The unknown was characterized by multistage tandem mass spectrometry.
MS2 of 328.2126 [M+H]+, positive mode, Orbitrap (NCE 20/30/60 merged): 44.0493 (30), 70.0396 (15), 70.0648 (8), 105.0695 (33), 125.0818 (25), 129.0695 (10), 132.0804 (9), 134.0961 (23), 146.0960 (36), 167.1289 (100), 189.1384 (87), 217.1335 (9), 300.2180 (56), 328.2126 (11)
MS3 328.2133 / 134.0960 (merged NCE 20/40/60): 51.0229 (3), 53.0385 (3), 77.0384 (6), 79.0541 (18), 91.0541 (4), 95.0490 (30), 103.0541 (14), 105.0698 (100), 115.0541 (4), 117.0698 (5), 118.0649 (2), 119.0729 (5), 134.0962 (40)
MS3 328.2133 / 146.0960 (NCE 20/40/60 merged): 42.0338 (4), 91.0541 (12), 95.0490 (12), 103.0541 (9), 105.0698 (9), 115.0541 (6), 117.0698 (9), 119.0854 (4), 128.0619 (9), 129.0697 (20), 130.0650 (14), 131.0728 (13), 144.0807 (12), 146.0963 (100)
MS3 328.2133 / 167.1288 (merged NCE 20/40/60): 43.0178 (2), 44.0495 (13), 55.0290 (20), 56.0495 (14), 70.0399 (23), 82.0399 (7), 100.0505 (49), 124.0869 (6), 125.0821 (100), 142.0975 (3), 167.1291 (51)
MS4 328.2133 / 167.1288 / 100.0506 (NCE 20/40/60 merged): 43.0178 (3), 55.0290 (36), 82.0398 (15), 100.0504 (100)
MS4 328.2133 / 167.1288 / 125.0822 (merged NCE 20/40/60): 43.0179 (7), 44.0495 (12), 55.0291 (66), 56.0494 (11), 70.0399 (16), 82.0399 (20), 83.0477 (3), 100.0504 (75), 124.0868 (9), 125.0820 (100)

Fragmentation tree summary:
C18H26N5O+, minus C9H14N4O gives C9H12N+
C18H26N5O+, minus C8H14N4O gives C10H12N+
C18H26N5O+, minus C10H11NO gives C8H15N4+, minus C3H6 gives C5H9N4+
Formula	C18H25N5O
Smiles	CC(C)n1ncnc1CN1CCCNC(=O)C1Cc1ccccc1
